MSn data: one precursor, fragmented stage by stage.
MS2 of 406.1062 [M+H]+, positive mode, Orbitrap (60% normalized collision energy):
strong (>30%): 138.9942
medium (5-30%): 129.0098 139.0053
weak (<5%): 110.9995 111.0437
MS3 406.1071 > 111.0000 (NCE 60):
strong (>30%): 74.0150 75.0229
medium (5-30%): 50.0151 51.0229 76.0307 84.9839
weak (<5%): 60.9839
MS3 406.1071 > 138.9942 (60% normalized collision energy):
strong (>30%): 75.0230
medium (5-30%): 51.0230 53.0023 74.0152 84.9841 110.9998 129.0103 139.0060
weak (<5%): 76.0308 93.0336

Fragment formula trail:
C21H17ClN5O2+ -(C15H13N5O2)-> C6H4Cl+
C21H17ClN5O2+ -(C14H13N5O)-> C7H4ClO+
{"formula": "C21H16ClN5O2", "smiles": "COCCn1c(NC(=O)c2ccccc2Cl)c(C#N)c2nc3ccccc3nc21"}
